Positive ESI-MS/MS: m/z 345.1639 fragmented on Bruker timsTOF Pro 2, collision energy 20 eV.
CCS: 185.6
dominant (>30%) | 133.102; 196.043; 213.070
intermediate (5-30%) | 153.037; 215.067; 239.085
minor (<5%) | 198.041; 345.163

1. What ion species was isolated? [M+H]+
2. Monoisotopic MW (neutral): 344.1558
3. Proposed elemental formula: C19H24N2O2S
4. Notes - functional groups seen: urea; benzene ring
5. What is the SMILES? c1(C(C)NC(=O)NCc2ccc(S(C)=O)cc2)cccc(C)c1C
